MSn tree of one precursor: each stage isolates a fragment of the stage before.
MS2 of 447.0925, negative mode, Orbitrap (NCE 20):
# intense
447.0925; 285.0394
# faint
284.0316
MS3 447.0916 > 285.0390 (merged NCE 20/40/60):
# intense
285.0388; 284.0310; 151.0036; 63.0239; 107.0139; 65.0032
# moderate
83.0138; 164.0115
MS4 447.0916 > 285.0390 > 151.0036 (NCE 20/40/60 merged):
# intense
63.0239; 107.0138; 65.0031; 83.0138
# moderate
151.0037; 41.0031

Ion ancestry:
C21H19O11- -(C6H10O5)-> C15H9O6-
{"adduct": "[M-H]-", "formula": "C21H20O11", "np_class": "Shikimates and Phenylpropanoids / Flavonoids", "smiles": "c12cc(OC3OC(CO)C(O)C(O)C3O)cc(O)c1c(=O)c(O)c(-c1ccc(O)cc1)o2"}
